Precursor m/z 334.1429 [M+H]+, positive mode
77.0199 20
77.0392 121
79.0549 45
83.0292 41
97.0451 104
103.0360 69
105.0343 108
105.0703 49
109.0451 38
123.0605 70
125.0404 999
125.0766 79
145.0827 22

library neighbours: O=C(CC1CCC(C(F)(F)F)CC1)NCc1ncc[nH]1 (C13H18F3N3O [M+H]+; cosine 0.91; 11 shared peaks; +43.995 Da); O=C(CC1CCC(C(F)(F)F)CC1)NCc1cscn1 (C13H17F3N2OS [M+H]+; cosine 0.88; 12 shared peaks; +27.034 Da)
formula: C16H19F4NO2
groups: amide, phenol, benzene ring, trifluoromethyl, aryl fluoride
smiles: O=C(Cc1ccc(O)c(F)c1)NCC1CCCC(C(F)(F)F)C1
name: 2-(3-fluoro-4-hydroxyphenyl)-N-{[3-(trifluoromethyl)cyclohexyl]methyl}acetamide
instrument: Bruker timsTOF Pro 2
collision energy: 60 eV
ccs: 175.3
